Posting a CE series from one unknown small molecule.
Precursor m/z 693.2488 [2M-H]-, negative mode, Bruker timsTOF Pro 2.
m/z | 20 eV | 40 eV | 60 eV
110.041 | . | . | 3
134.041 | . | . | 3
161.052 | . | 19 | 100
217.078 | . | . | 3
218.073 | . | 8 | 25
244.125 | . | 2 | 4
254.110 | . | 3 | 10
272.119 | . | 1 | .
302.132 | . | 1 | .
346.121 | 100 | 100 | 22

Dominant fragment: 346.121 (C17H17FN3O4-) at low energy, 161.052 (C9H6FN2-) at high energy.
List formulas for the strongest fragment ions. 346.121 C17H17FN3O4-, 218.073 C11H9FN3O-, 161.052 C9H6FN2-
Chemical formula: C17H18FN3O4
Propose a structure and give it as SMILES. O=C(O)CN(C(=O)c1ccn(-c2ccc(F)cc2)n1)C1CCOCC1
Any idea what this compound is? 2-{1-[1-(4-fluorophenyl)-1H-pyrazol-3-yl]-N-(oxan-4-yl)formamido}acetic acid
